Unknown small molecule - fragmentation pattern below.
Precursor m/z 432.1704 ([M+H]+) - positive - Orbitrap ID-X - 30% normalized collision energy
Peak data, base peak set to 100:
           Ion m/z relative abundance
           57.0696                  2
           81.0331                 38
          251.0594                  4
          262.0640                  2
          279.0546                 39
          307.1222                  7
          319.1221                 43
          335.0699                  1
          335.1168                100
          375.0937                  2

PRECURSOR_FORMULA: C20H26N5O4S+. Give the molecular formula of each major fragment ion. 335.1168 C15H19N4O3S+; 319.1221 C15H19N4O2S+; 307.1222 C14H19N4O2S+; 279.0546 C11H11N4O3S+; 81.0331 C5H5O+. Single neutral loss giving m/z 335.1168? C5H7NO. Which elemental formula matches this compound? C20H25N5O4S. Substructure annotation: amide; thioether; furan; pyrimidine. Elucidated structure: C(C)(C)(C)Cc1nc(SCC(=O)NCc2ccco2)c2c(=O)n(C)c(=O)n(C)c2n1.
